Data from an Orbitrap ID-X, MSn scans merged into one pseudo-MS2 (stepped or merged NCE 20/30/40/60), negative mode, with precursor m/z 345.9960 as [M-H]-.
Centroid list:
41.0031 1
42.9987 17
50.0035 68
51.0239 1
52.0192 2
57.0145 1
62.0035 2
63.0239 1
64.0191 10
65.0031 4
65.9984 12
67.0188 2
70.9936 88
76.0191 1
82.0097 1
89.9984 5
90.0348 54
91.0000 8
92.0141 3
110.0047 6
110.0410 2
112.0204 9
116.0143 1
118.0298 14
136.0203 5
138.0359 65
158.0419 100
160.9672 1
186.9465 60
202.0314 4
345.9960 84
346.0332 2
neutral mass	347.0040
precursor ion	C13H8Cl2F2N3O2-
fragments	186.9465 C6HCl2N2O-; 158.0419 C7H6F2NO-; 138.0359 C7H5FNO-
formula	C13H9Cl2F2N3O2
smiles	O=C(Nc1ncc(Cl)cc1Cl)c1oc(C2CC2)nc1C(F)F
